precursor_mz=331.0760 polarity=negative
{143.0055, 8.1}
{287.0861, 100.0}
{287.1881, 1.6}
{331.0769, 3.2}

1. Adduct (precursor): [M-H]-
2. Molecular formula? C16H16N2O4S
3. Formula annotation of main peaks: 287.0861 C15H15N2O2S-; 143.0055 C5H5NO2S-
4. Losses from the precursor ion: CO2 (carbon dioxide) to 287.0861
5. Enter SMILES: S(=O)(=O)(c1cc(C(=O)O)n(C)c1)N1CC2(CC2)c2ccccc21
6. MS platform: Bruker timsTOF Pro 2
7. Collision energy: 20 eV
8. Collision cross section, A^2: 174.0
